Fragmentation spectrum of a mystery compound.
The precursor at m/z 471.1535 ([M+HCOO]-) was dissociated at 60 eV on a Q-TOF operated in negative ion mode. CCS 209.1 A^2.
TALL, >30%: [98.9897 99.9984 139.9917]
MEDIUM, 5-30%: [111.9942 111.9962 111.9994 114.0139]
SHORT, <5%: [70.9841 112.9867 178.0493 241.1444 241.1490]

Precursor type [M+HCOO]-; M(neutral) = 471.1535 - 44.9982 = 426.1553 Da.
The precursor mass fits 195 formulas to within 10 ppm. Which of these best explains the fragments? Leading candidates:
C14H28ClFN8S2 +0.5 ppm, 100%
C16H25F3N4O4S +1.0 ppm, 100%
C22H26N4OS2 +1.2 ppm, 100%
C19H27FN4O2S2 -1.5 ppm, 100%
C14H22N10O4S +1.6 ppm, 100%
Fragments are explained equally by C22H26N4OS2 and C14H22N10O4S; identified formula C22H26N4OS2 (+1.2 ppm, RDBE 12).
Fragments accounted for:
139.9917 C4H2N3OS-, loss of C19H25NO2S
114.0139 C3H4N3S-, loss of C20H23NO3S
111.9962 C3H2N3S-, loss of C20H25NO3S
99.9984 C2H2N3S-, loss of C21H25NO3S
98.9897 C4H3OS-, loss of C19H24N4O2S
70.9841 C2HNS-, loss of C21H26N3O3S
Interpreted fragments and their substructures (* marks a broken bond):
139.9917 *C(=O)CSc1nncn1*
99.9984 *Sc1nncn1*
Candidate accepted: CC(NC(=O)CSc1nncn1CCc1cccs1)c1ccc2c(c1)CCCC2, C22H26N4OS2.
The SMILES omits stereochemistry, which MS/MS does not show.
